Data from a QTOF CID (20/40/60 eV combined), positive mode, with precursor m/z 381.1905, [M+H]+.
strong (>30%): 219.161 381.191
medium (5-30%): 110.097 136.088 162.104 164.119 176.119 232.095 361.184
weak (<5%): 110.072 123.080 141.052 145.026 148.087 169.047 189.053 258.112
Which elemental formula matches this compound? C19H23F3N4O. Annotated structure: FC(F)(F)c1ccc(OCCN2CCCC(c3nnc4n3CCC4)C2)cc1.
